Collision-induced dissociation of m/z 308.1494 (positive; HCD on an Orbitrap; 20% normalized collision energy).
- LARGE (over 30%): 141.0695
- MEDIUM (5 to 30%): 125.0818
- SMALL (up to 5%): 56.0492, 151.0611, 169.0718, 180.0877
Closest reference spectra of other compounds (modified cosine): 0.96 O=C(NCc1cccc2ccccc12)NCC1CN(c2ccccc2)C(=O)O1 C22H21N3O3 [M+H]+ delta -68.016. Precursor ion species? [M+H]+. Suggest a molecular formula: C17H17N5O. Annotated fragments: 141.0695 C11H9+, 125.0818 C5H9N4+, 56.0492 C3H6N+. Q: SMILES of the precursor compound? O=C(NCc1cccc2ccccc12)N1CC(n2nccn2)C1.
